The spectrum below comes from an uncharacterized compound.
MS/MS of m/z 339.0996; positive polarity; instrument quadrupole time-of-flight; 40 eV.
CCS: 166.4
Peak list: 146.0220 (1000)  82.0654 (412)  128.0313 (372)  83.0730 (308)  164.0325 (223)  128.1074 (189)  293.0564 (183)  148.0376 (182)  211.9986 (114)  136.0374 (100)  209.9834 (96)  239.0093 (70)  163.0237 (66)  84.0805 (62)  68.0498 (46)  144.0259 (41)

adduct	[M+H]+
neutral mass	338.0912
precursor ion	C13H18F3N2O3S+
fragments	293.0564 C11H12F3N2O2S+, 211.9986 C6H5F3NO2S+, 209.9834 C6H3F3NO2S+, 148.0376 C6H5F3N+, 146.0220 C6H3F3N+, 128.1074 C7H14NO+, 83.0730 C5H9N+, 82.0654 C5H8N+
neutral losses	C2H6O (ethanol) to 293.0564
diagnostic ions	84.0805 = tetrahydropyridinium (piperidine type)
formula	C13H17F3N2O3S
rdbe	5
groups	sulfonamide, pyridine, piperidine, trifluoromethyl
smiles	CCOC1CCCN(S(=O)(=O)c2ccc(C(F)(F)F)nc2)C1
